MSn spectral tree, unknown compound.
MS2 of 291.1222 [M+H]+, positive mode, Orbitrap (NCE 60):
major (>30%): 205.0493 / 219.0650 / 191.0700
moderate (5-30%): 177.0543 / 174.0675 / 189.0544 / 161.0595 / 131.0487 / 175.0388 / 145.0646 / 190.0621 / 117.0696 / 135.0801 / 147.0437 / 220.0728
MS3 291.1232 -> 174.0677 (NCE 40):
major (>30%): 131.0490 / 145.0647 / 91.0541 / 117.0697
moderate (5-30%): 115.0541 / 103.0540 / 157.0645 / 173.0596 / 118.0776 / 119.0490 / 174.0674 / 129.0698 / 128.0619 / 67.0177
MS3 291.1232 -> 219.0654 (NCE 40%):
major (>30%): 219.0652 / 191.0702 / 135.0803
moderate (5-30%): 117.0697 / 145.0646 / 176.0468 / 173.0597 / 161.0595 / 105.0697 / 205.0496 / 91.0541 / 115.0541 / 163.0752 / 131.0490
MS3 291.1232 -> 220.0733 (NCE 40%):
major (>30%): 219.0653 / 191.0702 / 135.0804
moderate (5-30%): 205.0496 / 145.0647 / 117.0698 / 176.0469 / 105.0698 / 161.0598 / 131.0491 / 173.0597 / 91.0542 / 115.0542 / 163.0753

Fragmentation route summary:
C16H19O5+ -(C5H9O3)-> C11H10O2+
C16H19O5+ -(C4H8O)-> C12H11O4+
C16H19O5+ -(C4H7O)-> C12H12O4+
{"formula": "C16H18O5", "class": "Coumarins and derivatives", "smiles": "C=C(C)C(O)Cc1c(OC)cc2oc(=O)ccc2c1OC", "name": "(-)-Toddanol"}
